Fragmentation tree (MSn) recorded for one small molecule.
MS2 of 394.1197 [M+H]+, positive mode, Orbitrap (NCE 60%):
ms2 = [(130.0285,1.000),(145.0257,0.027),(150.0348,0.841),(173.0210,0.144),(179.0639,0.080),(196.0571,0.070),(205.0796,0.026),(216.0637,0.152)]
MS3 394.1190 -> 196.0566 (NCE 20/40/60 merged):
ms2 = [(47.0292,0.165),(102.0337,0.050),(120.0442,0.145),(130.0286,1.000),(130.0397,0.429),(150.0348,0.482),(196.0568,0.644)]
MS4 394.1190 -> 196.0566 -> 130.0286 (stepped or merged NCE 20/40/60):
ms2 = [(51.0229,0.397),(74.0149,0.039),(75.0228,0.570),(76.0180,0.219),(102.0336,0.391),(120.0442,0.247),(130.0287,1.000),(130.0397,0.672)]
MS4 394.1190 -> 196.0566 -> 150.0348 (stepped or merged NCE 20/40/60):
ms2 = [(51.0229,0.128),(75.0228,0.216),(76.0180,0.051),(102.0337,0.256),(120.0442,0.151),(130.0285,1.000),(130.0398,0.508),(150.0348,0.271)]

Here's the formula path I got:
C19H19F3N3OS+ -(C9H11FN2S)-> C10H8F2NO+ -(C2H4F2)-> C8H4NO+
C19H19F3N3OS+ -(C9H11FN2S)-> C10H8F2NO+ -(C2H3F)-> C8H5FNO+
Q: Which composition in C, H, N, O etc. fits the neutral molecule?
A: C19H18F3N3OS
Q: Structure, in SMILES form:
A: c1cccc(C(F)(F)F)c1C(=O)NCCn1nc(C)c(-c2cccs2)c1C
